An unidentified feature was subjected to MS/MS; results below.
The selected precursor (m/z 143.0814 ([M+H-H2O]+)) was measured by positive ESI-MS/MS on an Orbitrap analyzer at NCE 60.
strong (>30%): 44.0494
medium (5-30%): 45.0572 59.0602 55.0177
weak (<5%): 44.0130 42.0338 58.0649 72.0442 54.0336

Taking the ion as [M+H-H2O]+, the neutral mass is 143.0814 + 17.0033 = 160.0847 Da.
Only C6H12N2O3 fits within 5 ppm (-0.6 ppm, RDBE 2).
Identify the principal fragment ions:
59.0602 C2H7N2+, loss of C4H4O2
55.0177 C3H3O+, loss of C3H8N2O
45.0572 C2H7N+, loss of C4H4NO2
44.0494 C2H6N+, loss of C4H5NO2
44.0130 CH2NO+, loss of C5H9NO
42.0338 C2H4N+, loss of C4H7NO2
Answer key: Daminozide (C6H12N2O3); SMILES CN(C)NC(=O)CCC(=O)O
